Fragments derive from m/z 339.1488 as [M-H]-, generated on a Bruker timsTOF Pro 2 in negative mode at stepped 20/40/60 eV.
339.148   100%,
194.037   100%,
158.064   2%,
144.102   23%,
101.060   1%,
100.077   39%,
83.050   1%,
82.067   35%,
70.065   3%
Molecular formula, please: C17H25ClN2O3. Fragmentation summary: 194.037 C10H9ClNO-, 144.102 C7H14NO2-, 100.077 C5H10NO-, 82.067 C5H8N-, 70.065 C4H8N-. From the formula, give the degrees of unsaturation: 6. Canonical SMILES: CCC(NC(=O)N1CCOCC1CC(C)O)c1cccc(Cl)c1.
